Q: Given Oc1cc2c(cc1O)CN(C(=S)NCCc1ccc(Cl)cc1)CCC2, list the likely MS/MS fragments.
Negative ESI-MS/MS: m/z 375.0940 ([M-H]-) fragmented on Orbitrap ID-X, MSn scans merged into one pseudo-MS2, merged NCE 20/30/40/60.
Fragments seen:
101.0176 45 C3H5N2S-
122.0373 66
135.0451 126 C8H7O2-
147.0451 153 C9H7O2-
149.0608 118 C9H9O2-
162.0686 77
178.0872 999 C10H12NO2-
375.0930 93 C19H20ClN2O2S-
